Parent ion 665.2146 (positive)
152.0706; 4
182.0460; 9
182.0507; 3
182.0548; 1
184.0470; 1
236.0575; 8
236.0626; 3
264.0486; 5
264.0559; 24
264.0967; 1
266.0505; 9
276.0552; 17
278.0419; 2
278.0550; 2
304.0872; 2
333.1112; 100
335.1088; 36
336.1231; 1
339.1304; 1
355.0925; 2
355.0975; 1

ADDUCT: [2M+H]+
FORMULA: C16H17ClN4O2
PRECURSOR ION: C32H35Cl2N8O4+
FRAGMENTS: 333.1112 C16H18ClN4O2+, 152.0706 C8H10NO2+
SMILES: C1CC1N1CC(C(=O)Nc2nc3cc(Cl)ccc3n2C)CC1=O
INSTRUMENT: Bruker timsTOF Pro 2
COLLISION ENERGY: 40 eV
CCS: 258.1
